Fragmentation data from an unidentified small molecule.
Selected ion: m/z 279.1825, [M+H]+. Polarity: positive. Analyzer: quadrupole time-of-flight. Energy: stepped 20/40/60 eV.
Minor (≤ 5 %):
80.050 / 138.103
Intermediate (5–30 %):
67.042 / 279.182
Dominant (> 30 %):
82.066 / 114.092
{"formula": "C14H22N4O2", "smiles": "COC1CC(C(=O)Nc2cnc(C(C)C)nc2)N(C)C1"}
